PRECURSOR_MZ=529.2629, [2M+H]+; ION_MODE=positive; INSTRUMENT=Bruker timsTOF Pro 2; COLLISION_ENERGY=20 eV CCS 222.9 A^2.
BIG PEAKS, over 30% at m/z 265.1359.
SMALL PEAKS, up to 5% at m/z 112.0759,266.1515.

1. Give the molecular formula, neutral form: C14H17FN2O2
2. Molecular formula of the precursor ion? C28H35F2N4O4+
3. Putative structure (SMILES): CCN1CC(NC(=O)c2ccc(C)c(F)c2)CC1=O
4. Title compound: N-(1-ethyl-5-oxopyrrolidin-3-yl)-3-fluoro-4-methylbenzamide
